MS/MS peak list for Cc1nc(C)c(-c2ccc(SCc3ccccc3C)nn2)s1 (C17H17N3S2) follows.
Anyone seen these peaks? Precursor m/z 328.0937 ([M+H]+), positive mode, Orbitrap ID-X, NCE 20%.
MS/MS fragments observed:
Masse 105.0693 Int. 134 "C8H9+"; Masse 195.0165 Int. 31; Masse 224.0306 Int. 30 "C9H10N3S2+"; Masse 328.0934 Int. 999 "C17H18N3S2+"
